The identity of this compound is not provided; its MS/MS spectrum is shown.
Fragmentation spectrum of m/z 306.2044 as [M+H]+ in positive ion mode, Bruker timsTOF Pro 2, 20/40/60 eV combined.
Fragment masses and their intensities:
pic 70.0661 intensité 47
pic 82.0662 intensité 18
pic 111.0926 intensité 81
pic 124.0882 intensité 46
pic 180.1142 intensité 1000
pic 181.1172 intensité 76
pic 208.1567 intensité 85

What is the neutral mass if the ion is [M+H]+? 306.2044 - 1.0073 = 305.1971 Da.
Accurate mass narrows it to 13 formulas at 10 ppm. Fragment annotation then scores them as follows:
C11H24FN7O2 -1.4 ppm, 94%
C14H23N7O +2.3 ppm, 94%
C12H28N5O2P -3.1 ppm, 94%
C13H28ClN5O -3.7 ppm, 94%
C18H27NO3 -6.5 ppm, 82%
Result: C14H23N7O (+2.3 ppm, RDBE 7). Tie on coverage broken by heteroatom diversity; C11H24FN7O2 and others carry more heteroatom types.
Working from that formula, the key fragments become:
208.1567 C10H18N5+, loss of C4H6N2O
180.1142 C9H14N3O+, loss of C5H10N4
124.0882 C6H10N3+, loss of C8H14N4O
111.0926 C6H11N2+, loss of C8H13N5O
70.0661 C4H8N+, loss of C10H16N6O; pyrrolinium (proline/pyrrolidine immonium)
Cleavage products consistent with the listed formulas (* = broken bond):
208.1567 *C1CCCN1Cc1nnnn1CCCC
180.1142 *CN1CCCC1c1noc(CC)n1
70.0661 *C1CCCN1*
Conclusion: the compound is CCCCn1nnnc1CN1CCCC1c1noc(CC)n1, formula C14H23N7O.
